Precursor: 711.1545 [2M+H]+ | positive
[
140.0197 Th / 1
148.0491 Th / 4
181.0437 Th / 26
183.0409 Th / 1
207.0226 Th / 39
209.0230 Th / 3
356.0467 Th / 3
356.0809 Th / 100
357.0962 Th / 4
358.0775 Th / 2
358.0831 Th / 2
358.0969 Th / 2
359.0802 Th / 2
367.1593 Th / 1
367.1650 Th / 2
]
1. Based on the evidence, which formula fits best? C16H13N5O3S
2. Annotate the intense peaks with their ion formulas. 356.0809 C16H14N5O3S+; 181.0437 C8H9N2OS+; 148.0491 C7H6N3O+
3. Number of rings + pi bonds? 13
4. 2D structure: c1(=O)c2c(C)c(C(=O)Nc3ccc4[nH]c(=O)[nH]c4c3)sc2ncn1C
5. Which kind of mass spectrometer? Bruker timsTOF Pro 2
6. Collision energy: 20/40/60 eV combined
7. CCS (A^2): 271.7
